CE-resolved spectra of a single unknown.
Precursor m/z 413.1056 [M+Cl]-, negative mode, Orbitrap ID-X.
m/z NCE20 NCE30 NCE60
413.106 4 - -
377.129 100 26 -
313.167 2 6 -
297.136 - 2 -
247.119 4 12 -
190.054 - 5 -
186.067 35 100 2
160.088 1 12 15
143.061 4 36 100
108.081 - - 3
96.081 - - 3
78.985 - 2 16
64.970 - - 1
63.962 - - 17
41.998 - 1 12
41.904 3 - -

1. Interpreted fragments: 377.129 C17H21N4O4S-, 247.119 C12H15N4O2-, 186.067 C10H8N3O-, 160.088 C9H10N3-, 78.985 CH3O2S-, 63.962 O2S-, 41.998 CNO-
2. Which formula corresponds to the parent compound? C17H22N4O4S
3. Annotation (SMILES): C1C2(CCS1(=O)=O)CN(C(=O)NC(C)c1nc3ccccc3[nH]1)CCO2
